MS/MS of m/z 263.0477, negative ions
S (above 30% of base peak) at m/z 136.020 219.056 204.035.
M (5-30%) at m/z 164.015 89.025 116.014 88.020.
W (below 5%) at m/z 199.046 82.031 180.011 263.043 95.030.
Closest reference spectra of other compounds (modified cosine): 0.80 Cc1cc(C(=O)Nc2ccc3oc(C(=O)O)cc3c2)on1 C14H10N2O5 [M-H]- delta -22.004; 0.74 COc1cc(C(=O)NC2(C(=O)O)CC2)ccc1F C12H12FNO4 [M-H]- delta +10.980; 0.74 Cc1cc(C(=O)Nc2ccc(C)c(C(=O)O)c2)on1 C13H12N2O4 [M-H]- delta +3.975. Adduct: [M-H]-. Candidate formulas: C12H9FN2O4 (+1.3 ppm), C9H16ClF3OS (-4.8 ppm), C15H8N2O3 (+5.6 ppm), C6H14ClFN2O6 (+9.6 ppm); 40 CHNOPSFCl formulas within 10 ppm. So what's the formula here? C12H9FN2O4. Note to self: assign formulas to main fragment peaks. 219.056 C11H8FN2O2-; 204.035 C10H5FN2O2-; 164.015 C8H3FNO2-; 136.020 C7H3FNO-; 116.014 C7H2NO-. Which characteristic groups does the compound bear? carboxylic acid, amide, benzene ring, aryl fluoride. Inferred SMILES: Cc1cc(C(=O)Nc2ccc(F)c(C(=O)O)c2)on1. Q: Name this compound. 2-fluoro-5-(3-methyl-1,2-oxazole-5-amido)benzoic acid. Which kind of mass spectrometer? Bruker timsTOF Pro 2. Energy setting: 20/40/60 eV combined. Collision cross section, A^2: 163.3.
